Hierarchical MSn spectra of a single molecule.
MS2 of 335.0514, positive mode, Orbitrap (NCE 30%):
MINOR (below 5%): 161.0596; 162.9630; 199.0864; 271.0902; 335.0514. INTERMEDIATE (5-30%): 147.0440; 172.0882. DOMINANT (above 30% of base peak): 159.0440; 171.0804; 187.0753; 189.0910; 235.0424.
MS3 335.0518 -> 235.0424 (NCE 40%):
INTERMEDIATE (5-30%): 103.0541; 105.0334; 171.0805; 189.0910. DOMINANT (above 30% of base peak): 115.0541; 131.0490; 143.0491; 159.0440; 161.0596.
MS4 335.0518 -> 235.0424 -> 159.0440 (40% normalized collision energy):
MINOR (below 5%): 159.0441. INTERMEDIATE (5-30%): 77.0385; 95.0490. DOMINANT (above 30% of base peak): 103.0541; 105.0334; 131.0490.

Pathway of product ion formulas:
C15H15N2O3S2+ -(C3H4N2S)-> C12H11O3S+
Note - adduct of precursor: [M+H]+. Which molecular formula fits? C15H14N2O3S2. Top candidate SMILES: CCOc1ccc(S(=O)(=O)Nc2nccs2)c2ccccc12.
